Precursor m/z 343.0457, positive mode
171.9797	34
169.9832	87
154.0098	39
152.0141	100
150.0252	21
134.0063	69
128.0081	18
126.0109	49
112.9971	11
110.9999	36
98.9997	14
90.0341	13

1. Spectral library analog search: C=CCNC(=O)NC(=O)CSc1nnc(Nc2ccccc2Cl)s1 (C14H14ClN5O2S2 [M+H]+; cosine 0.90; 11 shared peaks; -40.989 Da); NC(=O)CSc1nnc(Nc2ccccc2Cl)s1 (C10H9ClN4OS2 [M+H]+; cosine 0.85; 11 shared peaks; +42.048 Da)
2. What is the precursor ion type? [M+H]+
3. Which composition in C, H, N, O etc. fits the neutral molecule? C13H15ClN4OS2
4. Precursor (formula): C13H16ClN4OS2+
5. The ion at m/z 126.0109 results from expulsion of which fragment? C7H11N3OS2
6. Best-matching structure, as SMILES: n1nc(SCC(=O)NC(C)C)sc1Nc1ccccc1Cl
7. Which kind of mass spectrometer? Bruker timsTOF Pro 2
8. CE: 60 eV
9. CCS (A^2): 180.6
